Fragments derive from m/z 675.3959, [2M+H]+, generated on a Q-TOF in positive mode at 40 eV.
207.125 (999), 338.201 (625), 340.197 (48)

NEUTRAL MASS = 337.1936
FORMULA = C16H27N5OS
SMILES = CC1CN(C(=O)NC(c2nnc3n2CCC3)C(C)C)CC(C)S1
